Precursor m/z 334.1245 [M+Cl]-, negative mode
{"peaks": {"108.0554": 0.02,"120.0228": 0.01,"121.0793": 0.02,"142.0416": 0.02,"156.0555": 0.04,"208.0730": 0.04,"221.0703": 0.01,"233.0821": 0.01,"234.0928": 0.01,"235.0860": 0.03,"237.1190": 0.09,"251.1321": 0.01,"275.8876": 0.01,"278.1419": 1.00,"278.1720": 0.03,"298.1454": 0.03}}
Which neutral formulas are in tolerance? C10H26ClN5OS (+1.5 ppm), C16H18FN5 (+1.6 ppm), C12H27Cl2N3O (+6.6 ppm), C11H24F2N3O2P (-7.8 ppm); 24 CHNOPSFCl formulas within 10 ppm
Which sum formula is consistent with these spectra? C16H18FN5
Major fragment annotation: 298.1454 C16H17FN5-; 278.1419 C16H16N5-
In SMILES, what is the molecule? Cc1nc(C2CCCCN2Cc2ccc(C#N)cc2F)n[nH]1
MS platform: Bruker timsTOF Pro 2
Collision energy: 20/40/60 eV combined
Collision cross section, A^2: 257.4
